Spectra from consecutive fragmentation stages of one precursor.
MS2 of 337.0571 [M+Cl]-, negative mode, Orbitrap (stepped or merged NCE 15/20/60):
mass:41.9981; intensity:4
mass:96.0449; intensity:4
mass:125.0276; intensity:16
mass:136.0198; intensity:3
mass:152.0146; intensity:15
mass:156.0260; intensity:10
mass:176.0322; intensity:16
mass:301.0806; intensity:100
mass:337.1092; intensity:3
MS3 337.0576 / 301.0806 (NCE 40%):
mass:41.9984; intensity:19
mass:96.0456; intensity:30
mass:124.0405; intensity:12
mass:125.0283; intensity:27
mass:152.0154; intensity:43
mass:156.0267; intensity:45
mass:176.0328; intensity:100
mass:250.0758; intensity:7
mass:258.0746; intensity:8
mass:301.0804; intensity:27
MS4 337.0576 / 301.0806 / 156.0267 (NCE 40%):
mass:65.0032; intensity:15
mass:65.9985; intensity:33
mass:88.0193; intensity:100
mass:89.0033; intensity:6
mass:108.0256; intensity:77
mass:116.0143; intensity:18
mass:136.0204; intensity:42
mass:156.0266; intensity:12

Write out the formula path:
C13H13ClF3N2O3-, minus ClH gives C13H12F3N2O3-, minus C6H8FNO2 gives C7H4F2NO-
{"formula": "C13H13F3N2O3", "smiles": "c1(OC(F)F)ccc(NC(=O)C2CCCC(=O)N2)cc1F"}
